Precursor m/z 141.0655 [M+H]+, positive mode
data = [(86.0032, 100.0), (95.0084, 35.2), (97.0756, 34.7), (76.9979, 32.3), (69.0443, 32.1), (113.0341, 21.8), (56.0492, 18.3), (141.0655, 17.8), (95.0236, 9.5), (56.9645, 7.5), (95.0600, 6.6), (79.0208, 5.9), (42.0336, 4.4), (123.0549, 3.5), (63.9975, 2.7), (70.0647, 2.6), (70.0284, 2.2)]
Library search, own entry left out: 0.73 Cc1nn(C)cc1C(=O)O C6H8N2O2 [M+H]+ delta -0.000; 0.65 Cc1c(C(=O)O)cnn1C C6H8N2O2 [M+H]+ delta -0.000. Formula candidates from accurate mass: C6H8N2O2 (-2.5 ppm). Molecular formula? C6H8N2O2. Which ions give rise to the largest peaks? 123.0549 C6H7N2O+, 113.0341 C4H5N2O2+, 97.0756 C5H9N2+, 95.0600 C5H7N2+, 95.0236 C4H3N2O+, 69.0443 C3H5N2+. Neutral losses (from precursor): H2O (water) to 123.0549; C2H4 (ethylene) to 113.0341; CO2 (carbon dioxide) to 97.0756; CH2O2 (formic acid (or H2O + CO)) to 95.0600. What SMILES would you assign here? CCn1cc(C(=O)O)cn1. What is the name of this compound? 1-Ethyl-1H-pyrazole-4-carboxylic acid. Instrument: Orbitrap ID-X. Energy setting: 30% (normalized).
